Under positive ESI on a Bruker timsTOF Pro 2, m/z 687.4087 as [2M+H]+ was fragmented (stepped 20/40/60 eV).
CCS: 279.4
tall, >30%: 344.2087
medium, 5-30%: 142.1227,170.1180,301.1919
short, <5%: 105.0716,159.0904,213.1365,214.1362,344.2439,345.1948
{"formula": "C18H25N5O2", "fragments": "344.2087 C18H26N5O2+, 170.1180 C9H16NO2+, 142.1227 C8H16NO+", "smiles": "Cc1ccc(Cc2nnn(CC(=O)N3CC(C)OC(C)(C)C3)n2)cc1"}
